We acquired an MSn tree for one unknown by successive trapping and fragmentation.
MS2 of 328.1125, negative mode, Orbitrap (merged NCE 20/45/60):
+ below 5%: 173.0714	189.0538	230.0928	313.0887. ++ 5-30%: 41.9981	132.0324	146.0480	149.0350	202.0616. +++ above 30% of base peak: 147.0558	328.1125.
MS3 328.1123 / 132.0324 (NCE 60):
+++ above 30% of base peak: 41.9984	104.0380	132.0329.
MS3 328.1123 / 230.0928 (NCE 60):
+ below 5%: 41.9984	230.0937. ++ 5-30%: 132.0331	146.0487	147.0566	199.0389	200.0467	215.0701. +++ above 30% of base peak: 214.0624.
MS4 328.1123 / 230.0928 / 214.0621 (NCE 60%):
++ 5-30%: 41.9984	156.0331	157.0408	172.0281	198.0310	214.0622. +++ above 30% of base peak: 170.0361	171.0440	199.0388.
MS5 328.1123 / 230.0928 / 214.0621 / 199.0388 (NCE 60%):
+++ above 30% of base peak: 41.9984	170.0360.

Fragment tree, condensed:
C17H18N3O2S-, minus C10H14NOS gives C7H4N2O-
C17H18N3O2S-, minus C5H6S gives C12H12N3O2-, minus CH4 gives C11H8N3O2-, minus CH3 gives C10H5N3O2-
How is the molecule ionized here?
[M-H]-
What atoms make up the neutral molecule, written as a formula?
C17H19N3O2S
Deduced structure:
O=C(NCC(C)Cc1cccs1)c1ccc2[nH]c(=O)n(C)c2c1
